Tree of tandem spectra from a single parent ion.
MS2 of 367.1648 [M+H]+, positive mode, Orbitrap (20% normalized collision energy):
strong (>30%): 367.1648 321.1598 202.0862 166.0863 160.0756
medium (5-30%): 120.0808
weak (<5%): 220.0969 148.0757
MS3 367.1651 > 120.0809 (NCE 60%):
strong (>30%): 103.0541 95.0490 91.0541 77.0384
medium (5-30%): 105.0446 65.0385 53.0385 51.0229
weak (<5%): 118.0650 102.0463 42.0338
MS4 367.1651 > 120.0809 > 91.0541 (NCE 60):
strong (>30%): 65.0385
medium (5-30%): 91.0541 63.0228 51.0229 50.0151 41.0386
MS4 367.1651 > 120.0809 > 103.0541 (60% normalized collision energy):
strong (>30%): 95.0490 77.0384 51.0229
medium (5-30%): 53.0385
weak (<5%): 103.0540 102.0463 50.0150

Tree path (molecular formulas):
C21H23N2O4+ -(C13H13NO4)-> C8H10N+ -(CH3N)-> C7H7+
C21H23N2O4+ -(C13H13NO4)-> C8H10N+ -(H3N)-> C8H7+
What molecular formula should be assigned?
C21H22N2O4
Chemical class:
Carboxylic acids and derivatives / Amino acids, peptides, and analogues
Tentative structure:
COc1cccc2ccn(CCC(=O)NC(Cc3ccccc3)C(=O)O)c12
Title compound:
EiM08-13459
